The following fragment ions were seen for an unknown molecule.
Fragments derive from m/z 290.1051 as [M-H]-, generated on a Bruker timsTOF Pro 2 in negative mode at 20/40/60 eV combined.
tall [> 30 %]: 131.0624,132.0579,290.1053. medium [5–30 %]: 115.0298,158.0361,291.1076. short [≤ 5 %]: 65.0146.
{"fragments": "158.0361 C8H4N3O-, 132.0579 C7H6N3-, 131.0624 C8H7N2-, 115.0298 C7H3N2-", "formula": "C16H13N5O", "rdbe": "13", "smiles": "Cc1ccn2ncc(C(=O)Nc3cc(C#N)ccc3C)c2n1"}
